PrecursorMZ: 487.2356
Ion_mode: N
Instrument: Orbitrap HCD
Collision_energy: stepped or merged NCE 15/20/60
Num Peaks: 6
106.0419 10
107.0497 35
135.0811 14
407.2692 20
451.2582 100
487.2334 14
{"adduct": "[M+Cl]-", "formula": "C27H36N2O4", "smiles": "CCOc1cc(CC(=O)NC(CC(C)C)c2ccccc2N2CCCCC2)ccc1C(=O)O", "name": "Repaglinide", "reported_from": "Salvia regla"}
